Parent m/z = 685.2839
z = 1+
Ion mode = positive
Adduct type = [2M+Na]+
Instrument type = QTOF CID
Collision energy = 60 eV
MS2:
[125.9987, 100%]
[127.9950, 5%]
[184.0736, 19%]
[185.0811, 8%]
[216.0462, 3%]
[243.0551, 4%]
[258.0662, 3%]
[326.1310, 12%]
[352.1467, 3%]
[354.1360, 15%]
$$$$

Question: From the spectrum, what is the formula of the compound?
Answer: C16H21N5OS
Question: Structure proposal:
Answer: CNC(=O)C(Cc1ccccc1)Sc1nnnn1C1CCCC1
